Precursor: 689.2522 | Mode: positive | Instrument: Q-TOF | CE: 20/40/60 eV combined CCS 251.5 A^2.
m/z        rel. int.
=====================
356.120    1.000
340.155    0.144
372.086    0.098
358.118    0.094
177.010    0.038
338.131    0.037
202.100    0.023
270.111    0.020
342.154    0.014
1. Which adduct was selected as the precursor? [2M+Na]+
2. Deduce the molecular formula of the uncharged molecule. C17H20FN3OS
3. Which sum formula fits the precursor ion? C34H40F2N6NaO2S2+
4. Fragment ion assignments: 356.120 C17H20FN3NaOS+
5. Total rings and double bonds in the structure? 9
6. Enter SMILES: Cc1cnc(CNC(=O)N(C2CC2)C(C)c2ccccc2F)s1
